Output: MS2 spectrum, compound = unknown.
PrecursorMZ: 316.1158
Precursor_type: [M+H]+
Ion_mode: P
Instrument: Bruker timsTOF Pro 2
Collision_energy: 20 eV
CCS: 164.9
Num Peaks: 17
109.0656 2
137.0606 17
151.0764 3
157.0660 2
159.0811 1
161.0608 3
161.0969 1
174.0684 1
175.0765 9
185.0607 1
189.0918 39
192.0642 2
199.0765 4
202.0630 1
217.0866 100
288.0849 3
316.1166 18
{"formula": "C15H16F3NO3", "smiles": "COc1ccc2c(c1)C1(CCO2)CC1C(=O)NCC(F)(F)F"}
